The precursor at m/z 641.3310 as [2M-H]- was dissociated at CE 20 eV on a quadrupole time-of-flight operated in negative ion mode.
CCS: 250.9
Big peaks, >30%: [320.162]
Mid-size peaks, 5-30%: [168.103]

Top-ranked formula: C16H23N3O4. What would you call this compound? 1-{2-[(5-methyl-1,2-oxazol-3-yl)carbamoyl]ethyl}-octahydro-1H-indole-2-carboxylic acid. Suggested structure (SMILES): C1CCCC2CC(C(=O)O)N(CCC(=O)Nc3cc(C)on3)C12.
